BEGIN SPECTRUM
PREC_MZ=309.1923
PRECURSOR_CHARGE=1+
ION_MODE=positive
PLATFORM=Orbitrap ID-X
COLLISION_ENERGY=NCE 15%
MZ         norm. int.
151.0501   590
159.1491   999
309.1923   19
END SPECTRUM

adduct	[M+H]+
neutral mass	308.1848
precursor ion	C15H25N4O3+
fragments	159.1491 C8H19N2O+; 151.0501 C7H7N2O2+
formula	C15H24N4O3
rdbe	6
groups	alcohol, methoxy, tertiary amine, urea, pyridine, piperazine
smiles	CCC(O)CN1CCN(C(=O)Nc2cccc(OC)n2)CC1
